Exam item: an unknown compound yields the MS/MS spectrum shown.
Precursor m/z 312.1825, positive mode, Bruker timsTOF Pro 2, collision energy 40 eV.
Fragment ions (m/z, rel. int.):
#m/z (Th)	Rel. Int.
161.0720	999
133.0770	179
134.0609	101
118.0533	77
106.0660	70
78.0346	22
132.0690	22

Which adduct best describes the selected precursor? [M+H]+
Exact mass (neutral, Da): 311.1746
What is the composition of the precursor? C17H22N5O+
Main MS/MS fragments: 161.0720 C9H9N2O+, 133.0770 C8H9N2+, 118.0533 C7H6N2+, 106.0660 C7H8N+
Can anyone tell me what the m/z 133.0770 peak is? C8H9N2+
Assign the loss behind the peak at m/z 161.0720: C8H13N3
Formula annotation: C17H21N5O
Note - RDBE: 10
Substructure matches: amide; pyridine; piperidine; pyrazole
Structure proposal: O=C(c1ccc(NC2CC2)nc1)N1CCCC(c2ccn[nH]2)C1
